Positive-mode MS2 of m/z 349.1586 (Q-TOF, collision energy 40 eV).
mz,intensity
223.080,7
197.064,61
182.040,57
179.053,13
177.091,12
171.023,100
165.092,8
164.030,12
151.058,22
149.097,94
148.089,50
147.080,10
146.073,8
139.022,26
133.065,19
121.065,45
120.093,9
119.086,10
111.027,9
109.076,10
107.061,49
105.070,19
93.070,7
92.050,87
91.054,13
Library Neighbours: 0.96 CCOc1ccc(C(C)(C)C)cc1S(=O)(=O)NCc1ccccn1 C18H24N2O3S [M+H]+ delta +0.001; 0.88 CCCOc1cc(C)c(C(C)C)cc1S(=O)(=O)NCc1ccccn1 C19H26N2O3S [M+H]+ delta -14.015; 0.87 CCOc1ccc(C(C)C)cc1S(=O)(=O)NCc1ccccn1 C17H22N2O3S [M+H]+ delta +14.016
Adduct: [M+H]+
Formula: C18H24N2O3S
Rdbe: 8
Smiles: CCOc1ccc(S(=O)(=O)NCc2ccccn2)cc1C(C)(C)C
Name: 3-tert-butyl-4-ethoxy-N-[(pyridin-2-yl)methyl]benzene-1-sulfonamide
